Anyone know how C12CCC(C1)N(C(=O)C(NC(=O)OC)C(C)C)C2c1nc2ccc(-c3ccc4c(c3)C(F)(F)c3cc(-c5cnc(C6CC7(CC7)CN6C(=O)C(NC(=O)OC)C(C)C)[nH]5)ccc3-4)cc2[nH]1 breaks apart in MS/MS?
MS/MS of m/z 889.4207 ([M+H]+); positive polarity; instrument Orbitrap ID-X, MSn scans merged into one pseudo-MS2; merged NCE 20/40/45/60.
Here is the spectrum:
strong (>30%): 68.0492 96.0804 130.0858 [C6H12NO2+]
medium (5-30%): 55.0541 [C4H7+] 98.0596 144.1013 385.1259 463.1719 480.2002 637.2733 [C36H35F2N6O3+] 715.3173 889.4225 [C49H55F2N8O6+]
